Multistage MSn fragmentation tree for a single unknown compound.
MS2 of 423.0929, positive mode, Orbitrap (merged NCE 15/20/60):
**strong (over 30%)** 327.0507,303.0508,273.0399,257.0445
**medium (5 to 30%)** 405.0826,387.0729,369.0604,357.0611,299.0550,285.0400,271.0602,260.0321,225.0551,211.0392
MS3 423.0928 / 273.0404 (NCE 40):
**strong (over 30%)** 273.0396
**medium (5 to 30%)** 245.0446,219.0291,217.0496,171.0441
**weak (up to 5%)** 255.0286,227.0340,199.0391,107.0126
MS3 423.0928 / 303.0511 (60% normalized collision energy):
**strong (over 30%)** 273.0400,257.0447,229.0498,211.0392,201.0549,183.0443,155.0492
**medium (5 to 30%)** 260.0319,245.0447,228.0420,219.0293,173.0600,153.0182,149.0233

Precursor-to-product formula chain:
C19H19O11+, minus C5H10O5 gives C14H9O6+
C19H19O11+, minus C4H8O4 gives C15H11O7+
Q: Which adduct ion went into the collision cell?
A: [M+H]+
Q: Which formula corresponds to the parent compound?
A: C19H18O11
Q: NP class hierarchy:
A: Shikimates and Phenylpropanoids > Xanthones > Plant xanthones
Q: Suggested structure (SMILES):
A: O=c1c2cc(O)c(O)cc2oc2cc(O)c(C3OC(CO)C(O)C(O)C3O)c(O)c12
Q: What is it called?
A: Mangiferin
Q: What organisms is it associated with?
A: Mangifera indica, Salacia reticulata, Hypericum sampsonii, among others
